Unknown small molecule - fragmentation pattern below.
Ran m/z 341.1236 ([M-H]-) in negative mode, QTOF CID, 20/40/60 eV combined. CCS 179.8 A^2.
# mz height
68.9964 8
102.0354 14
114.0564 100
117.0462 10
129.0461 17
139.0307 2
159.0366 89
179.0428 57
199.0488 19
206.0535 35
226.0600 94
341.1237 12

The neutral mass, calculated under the [M-H]- assumption, is 341.1236 + 1.0073 = 342.1309 Da.
68 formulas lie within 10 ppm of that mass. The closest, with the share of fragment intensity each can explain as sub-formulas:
C16H21F2N2O2P 0.0 ppm, 100%
C15H17F3N4O2 +1.5 ppm, 100%
C13H14N10O2 +2.2 ppm, 100%
C11H19N8O3P -2.6 ppm, 96%
C13H22N6OS2 +3.6 ppm, 98%
Equally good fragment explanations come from C15H17F3N4O2 and C13H14N10O2. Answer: C15H17F3N4O2, with +1.5 ppm error and RDBE 8.
Formulas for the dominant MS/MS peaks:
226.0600 C10H7F3N3-, loss of C5H9NO2
206.0535 C10H6F2N3-, loss of C5H10FNO2
114.0564 C5H8NO2-, loss of C10H8F3N3
68.9964 CF3-, loss of C14H16N4O2
The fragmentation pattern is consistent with c1ccccc1-n1ncc(NC(=O)NC(C)(C)CO)c1C(F)(F)F, formula C15H17F3N4O2.
